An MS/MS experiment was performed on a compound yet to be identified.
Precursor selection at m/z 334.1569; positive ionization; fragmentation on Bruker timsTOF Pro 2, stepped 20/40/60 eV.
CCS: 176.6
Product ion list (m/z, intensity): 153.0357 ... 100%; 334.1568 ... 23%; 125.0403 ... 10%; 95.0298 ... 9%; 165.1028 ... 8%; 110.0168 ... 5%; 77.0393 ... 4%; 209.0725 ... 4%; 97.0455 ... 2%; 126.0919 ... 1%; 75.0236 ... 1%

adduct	[M+H]+
neutral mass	333.1489
precursor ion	C17H21FN3O3+
fragments	153.0357 C8H6FO2+; 125.0403 C7H6FO+; 95.0298 C6H4F+
formula	C17H20FN3O3
rdbe	9
groups	amide, methoxy, benzene ring, aryl fluoride
smiles	COc1ccc(C(=O)NC2CCC(Cc3nnc(C)o3)C2)cc1F
